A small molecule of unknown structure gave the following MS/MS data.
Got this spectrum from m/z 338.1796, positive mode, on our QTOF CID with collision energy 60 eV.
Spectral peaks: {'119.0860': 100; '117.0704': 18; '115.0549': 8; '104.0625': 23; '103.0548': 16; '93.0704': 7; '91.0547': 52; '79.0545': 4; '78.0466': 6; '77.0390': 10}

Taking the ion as [M+H]+, the neutral mass is 338.1796 - 1.0073 = 337.1723 Da.
Mass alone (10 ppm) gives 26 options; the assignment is C18H27NO3S, error +3.4 ppm, RDBE 6.
How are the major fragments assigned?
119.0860 C9H11+, loss of C9H17NO3S
117.0704 C9H9+, loss of C9H19NO3S
104.0625 C8H8+, loss of C10H20NO3S
103.0548 C8H7+, loss of C10H21NO3S
91.0547 C7H7+, loss of C11H21NO3S; benzyl/tropylium
Hence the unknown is CCc1cccc(CN(CC2CCCO2)C2CCS(=O)(=O)C2)c1, corresponding to C18H27NO3S.
This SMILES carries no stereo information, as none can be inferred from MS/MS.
